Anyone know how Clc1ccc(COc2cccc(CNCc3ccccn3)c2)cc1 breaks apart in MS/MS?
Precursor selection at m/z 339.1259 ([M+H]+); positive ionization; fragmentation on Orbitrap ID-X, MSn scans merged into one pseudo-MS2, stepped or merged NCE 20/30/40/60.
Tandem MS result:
BIG PEAKS (above 30% of base peak): [125.0150 [C7H6Cl+], 231.0572 [C14H12ClO+], 339.1254 [C20H20ClN2O+]]
MID-SIZE PEAKS (5-30%): [89.0384 [C7H5+], 107.0602 [C6H7N2+], 152.0619 [C12H8+], 167.0854 [C13H11+], 168.0933 [C13H12+], 175.0309, 195.0803 [C14H11O+], 203.0622 [C13H12Cl+]]
SMALL PEAKS (below 5%): [63.0228 [C5H3+], 90.0463 [C7H6+], 98.9995, 153.0696 [C12H9+], 178.0776 [C14H10+]]
